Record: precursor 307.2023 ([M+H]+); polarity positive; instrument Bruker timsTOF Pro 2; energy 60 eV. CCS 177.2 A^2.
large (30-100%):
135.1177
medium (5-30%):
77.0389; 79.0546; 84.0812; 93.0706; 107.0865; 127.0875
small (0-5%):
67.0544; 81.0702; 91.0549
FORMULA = C17H26N2O3
SMILES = NC(=O)N1CCCC1COC(=O)C12CC3CC(CC(C3)C1)C2
